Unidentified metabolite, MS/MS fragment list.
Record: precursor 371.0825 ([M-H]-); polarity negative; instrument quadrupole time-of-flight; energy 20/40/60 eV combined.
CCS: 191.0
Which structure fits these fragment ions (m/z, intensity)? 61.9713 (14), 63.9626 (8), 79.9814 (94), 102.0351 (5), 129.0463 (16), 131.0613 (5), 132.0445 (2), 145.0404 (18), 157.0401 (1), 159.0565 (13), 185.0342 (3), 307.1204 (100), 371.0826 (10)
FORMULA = C17H16N4O4S
SMILES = NS(=O)(=O)Cc1ccc(NC(=O)Cn2ncc(=O)c3ccccc32)cc1
